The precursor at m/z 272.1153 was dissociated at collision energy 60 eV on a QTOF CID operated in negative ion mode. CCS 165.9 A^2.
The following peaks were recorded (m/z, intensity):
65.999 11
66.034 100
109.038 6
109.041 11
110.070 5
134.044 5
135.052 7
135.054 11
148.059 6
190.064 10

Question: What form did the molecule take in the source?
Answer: [M-H]-
Question: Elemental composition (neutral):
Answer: C13H15N5O2
Question: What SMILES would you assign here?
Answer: O=C(NCCc1ncc[nH]1)c1cc(=O)[nH]c(C2CC2)n1
Question: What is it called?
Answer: 2-cyclopropyl-N-[2-(1H-imidazol-2-yl)ethyl]-6-oxo-1,6-dihydropyrimidine-4-carboxamide
